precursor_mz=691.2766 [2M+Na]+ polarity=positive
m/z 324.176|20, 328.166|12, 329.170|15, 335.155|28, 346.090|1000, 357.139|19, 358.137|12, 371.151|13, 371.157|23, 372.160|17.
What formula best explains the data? C19H18N4O2. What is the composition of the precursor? C38H36N8NaO4+. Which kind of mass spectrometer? Bruker timsTOF Pro 2. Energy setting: 20 eV. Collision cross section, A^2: 247.7.
